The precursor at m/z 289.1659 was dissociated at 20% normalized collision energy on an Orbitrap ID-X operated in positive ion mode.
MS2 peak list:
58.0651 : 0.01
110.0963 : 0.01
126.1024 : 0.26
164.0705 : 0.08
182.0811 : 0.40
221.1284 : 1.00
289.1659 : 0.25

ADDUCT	[M+H]+
FORMULA	C15H20N4O2
SMILES	CCc1[nH]c(=O)c(C(=O)N(C)CCn2cccn2)cc1C
